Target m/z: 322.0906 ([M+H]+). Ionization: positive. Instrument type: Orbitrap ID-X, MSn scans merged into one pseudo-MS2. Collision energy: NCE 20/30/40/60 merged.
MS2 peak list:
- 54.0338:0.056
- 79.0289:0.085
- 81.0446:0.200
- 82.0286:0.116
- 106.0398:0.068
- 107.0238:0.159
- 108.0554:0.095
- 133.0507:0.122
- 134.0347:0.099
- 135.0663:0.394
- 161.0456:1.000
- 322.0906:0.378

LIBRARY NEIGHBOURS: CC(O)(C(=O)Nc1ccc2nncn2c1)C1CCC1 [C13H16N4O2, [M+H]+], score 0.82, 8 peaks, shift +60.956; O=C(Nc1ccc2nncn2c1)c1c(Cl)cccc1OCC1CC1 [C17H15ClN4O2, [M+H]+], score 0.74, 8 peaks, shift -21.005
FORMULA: C14H10F3N5O
PRECURSOR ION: C14H11F3N5O+
SMILES: O=C(Nc1cccc(C(F)(F)F)c1)Nc1cccn2ncnc12
NAME: 3-{[1,2,4]TRIAZOLO[1,5-A]PYRIDIN-8-YL}-1-[3-(TRIFLUOROMETHYL)PHENYL]UREA
